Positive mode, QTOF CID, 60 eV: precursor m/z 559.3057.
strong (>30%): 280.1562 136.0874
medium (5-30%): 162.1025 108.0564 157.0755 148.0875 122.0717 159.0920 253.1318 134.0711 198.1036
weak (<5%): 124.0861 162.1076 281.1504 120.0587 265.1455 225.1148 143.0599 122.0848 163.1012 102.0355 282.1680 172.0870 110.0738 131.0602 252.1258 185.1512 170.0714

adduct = [2M+H]+
formula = C16H17N5
fragments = 280.1562 C16H18N5+, 162.1025 C9H12N3+, 157.0755 C10H9N2+, 136.0874 C7H10N3+, 108.0564 C5H6N3+
groups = aniline nitrogen, nitrile, benzene ring
smiles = N#Cc1ccc(N2CCCN(c3cccnn3)CC2)cc1
